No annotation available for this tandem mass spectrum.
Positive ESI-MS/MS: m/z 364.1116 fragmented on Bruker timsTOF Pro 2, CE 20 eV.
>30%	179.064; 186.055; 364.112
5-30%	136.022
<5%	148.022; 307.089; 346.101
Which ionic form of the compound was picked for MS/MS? [M+H]+
Molecule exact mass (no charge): 363.1041
What's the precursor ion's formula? C20H18N3O2S+
Write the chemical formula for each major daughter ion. 186.055 C11H8NO2+, 179.064 C9H11N2S+, 136.022 C7H6NS+
Fragment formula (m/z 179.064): C9H11N2S+
Loss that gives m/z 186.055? C9H10N2S
Assigned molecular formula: C20H17N3O2S
Rings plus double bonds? 14
Structural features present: amide; phenol; benzene ring; pyridine; thiazole
Compound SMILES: Cc1ccc2ncc(C(=O)N(C)Cc3nc4ccccc4s3)c(O)c2c1
